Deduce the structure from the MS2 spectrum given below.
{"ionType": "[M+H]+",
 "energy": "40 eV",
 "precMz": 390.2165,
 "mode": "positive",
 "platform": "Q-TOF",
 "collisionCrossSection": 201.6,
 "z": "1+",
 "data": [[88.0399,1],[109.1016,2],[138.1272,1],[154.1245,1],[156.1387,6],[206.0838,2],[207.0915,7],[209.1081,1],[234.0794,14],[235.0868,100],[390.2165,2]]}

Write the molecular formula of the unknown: C24H27N3O2. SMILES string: O=C(c1cc2ccccc2n1Cc1ccncc1)N1CCC2(CCC2)C(CO)C1.
